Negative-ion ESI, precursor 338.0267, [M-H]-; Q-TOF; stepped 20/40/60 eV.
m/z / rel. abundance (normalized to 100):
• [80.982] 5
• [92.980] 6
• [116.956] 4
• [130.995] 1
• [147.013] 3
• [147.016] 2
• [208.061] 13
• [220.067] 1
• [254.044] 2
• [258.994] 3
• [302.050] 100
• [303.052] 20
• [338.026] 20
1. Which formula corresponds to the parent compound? C15H14ClNO4S
2. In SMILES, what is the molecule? COc1cc(C(=O)NCc2ccc(Cl)s2)cc2c1OCCO2
3. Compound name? N-[(5-chlorothiophen-2-yl)methyl]-8-methoxy-2,3-dihydro-1,4-benzodioxine-6-carboxamide
